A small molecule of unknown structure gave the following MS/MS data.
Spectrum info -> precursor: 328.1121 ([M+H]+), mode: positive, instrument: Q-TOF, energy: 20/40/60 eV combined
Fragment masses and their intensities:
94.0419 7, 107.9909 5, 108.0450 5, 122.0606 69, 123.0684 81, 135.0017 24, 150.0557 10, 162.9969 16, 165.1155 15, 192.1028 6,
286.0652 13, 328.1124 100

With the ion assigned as [M+H]+, the free molecule has mass 328.1121 - 1.0073 = 327.1048.
Formula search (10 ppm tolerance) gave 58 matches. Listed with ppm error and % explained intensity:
C17H17N3O2S +2.1 ppm, 100%
C16H19ClFNO3 +3.3 ppm, 98%
C12H18ClN7S +4.7 ppm, 100%
C10H14FN9OS +6.8 ppm, 100%
Coverage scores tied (C17H17N3O2S, C12H18ClN7S); formula set to C17H17N3O2S (+2.1 ppm, RDBE 11).
Identify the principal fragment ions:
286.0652 C14H12N3O2S+, loss of propene (C3H6)
192.1028 C11H14NO2+, loss of C6H4N2S
165.1155 C10H15NO+, loss of C7H3N2OS
162.9969 C7H3N2OS+, loss of C10H15NO
150.0557 C8H8NO2+, loss of C9H10N2S
135.0017 C6H3N2S+, loss of C11H15NO2
123.0684 C7H9NO+, loss of C10H9N2OS
122.0606 C7H8NO+, loss of C10H10N2OS
Fragment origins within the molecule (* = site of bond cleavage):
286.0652 *Oc1ccc(N(C)C(=O)c2nc3cccnc3s2)cc1
192.1028 *C(=O)N(C)c1ccc(OC(C)C)cc1
165.1155 *N(C)c1ccc(OC(C)C)cc1
162.9969 *C(=O)c1nc2cccnc2s1
Correct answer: CC(C)Oc1ccc(N(C)C(=O)c2nc3cccnc3s2)cc1 with formula C17H17N3O2S
